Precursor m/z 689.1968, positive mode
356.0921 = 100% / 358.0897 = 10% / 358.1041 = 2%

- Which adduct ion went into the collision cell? [2M+Na]+
- Best-fit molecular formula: C17H19NO4S
- Which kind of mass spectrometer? Bruker timsTOF Pro 2
- Which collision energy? 40 eV
- Collision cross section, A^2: 251.3
